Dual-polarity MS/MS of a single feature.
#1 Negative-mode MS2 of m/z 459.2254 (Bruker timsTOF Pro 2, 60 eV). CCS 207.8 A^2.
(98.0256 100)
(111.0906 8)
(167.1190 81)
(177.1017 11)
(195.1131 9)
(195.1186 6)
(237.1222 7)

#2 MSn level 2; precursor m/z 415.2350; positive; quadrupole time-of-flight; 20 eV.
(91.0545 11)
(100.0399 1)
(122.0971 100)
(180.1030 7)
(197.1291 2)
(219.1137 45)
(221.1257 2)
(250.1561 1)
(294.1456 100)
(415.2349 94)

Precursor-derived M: 414.2272 from 459.2254 as [M+HCOO]-; 414.2277 from 415.2350 as [M+H]+.
- What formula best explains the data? C22H30N4O4
- Top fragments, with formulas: from the [M+H]+ precursor, 294.1456 C14H20N3O4+; 219.1137 C12H15N2O2+; 180.1030 C10H14NO2+; 122.0971 C8H12N+; 91.0545 C7H7+
- Output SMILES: CN(Cc1ccccc1)C(=O)NCCC(=O)NC1CCC(N2C(=O)CCC2=O)CC1
